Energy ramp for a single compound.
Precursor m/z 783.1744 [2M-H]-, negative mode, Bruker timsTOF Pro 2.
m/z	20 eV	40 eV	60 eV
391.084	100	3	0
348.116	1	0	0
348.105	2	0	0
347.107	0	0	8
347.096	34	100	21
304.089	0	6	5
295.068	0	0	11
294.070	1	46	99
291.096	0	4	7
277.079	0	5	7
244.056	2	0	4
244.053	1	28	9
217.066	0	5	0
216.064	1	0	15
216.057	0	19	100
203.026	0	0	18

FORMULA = C20H13FN4O4
SMILES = O=C1CCC2(C(=O)O)N1c1cc(F)ccc1-c1nc(=O)c(-c3ccccc3)nn12
